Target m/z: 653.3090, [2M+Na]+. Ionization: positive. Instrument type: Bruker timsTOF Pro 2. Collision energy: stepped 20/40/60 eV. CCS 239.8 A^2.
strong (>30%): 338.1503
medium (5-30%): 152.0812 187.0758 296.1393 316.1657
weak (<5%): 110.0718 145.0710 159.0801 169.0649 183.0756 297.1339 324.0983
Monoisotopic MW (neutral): 315.1583. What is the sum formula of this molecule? C17H21N3O3. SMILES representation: N1(CCCC(=O)N2c3ccccc3CC2C)C(=O)CN(C)C1=O.
